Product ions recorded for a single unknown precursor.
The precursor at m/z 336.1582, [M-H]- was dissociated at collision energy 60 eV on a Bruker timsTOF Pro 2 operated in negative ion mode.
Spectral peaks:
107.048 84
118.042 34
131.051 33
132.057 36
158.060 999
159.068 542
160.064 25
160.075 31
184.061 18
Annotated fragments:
159.068 C8H7N4-; 132.057 C7H6N3-; 118.042 C6H4N3-
Label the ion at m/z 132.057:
C7H6N3-
Q: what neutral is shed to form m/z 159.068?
C9H11N3O
Empirical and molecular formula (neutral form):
C17H19N7O
What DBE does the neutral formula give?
12
What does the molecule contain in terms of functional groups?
urea, pyridine, pyrazole
In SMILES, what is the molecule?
Cn1ncc2c1CCCC2NC(=O)Nc1ccc(-n2cccn2)nc1
Compound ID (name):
3-(1-methyl-4,5,6,7-tetrahydro-1H-indazol-4-yl)-1-[6-(1H-pyrazol-1-yl)pyridin-3-yl]urea
